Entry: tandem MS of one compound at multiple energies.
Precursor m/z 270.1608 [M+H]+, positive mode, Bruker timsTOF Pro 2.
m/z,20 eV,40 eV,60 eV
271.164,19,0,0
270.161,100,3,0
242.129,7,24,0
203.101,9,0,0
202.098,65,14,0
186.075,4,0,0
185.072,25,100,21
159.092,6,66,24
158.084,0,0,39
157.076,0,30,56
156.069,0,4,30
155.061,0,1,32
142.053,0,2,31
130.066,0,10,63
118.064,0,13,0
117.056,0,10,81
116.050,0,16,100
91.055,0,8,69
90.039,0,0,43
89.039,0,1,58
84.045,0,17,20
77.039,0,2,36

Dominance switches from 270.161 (C16H20N3O+) to 116.050 (C8H6N+) across the collision energy range.
1. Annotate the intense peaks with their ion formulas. 242.129 C14H16N3O+; 202.098 C11H12N3O+; 185.072 C11H9N2O+; 159.092 C10H11N2+; 158.084 C10H10N2+; 157.076 C10H9N2+; 156.069 C10H8N2+; 155.061 C10H7N2+
2. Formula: C16H19N3O
3. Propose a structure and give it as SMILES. Cc1ccn(-c2ccc(C(=O)NC3(C)CCC3)cc2)n1
